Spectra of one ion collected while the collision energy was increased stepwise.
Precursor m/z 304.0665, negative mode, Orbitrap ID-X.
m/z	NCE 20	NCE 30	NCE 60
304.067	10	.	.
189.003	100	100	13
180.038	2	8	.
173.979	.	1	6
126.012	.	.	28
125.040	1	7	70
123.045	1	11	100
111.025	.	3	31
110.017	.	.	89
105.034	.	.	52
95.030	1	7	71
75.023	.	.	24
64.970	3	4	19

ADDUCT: [M-H]-
FORMULA: C12H16FNO5S
SMILES: CCCN(CC(=O)O)S(=O)(=O)c1ccc(OC)c(F)c1
